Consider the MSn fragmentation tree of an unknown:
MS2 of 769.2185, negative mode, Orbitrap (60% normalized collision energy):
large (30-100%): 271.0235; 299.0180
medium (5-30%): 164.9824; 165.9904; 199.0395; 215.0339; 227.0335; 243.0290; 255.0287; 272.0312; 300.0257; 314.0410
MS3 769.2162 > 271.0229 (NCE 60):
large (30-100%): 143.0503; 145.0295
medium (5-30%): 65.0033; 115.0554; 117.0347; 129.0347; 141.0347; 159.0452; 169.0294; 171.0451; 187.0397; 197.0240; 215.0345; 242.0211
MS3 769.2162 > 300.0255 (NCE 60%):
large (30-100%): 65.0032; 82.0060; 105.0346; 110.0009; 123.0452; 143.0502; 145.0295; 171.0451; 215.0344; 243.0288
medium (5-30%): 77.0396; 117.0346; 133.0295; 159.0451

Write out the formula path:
C34H41O20- -(C20H34O14)-> C14H7O6-
C34H41O20- -(C19H33O13)-> C15H8O7-
Question: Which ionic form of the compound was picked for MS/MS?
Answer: [M-H]-
Question: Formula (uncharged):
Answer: C34H42O20
Question: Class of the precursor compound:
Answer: Flavonoid glycosides
Question: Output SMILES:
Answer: COc1c(O)cc2oc(-c3ccc(O)cc3)c(OC3OC(COC4OC(C)C(O)C(O)C4O)C(O)C(O)C3OC3OC(C)C(O)C(O)C3O)c(=O)c2c1O
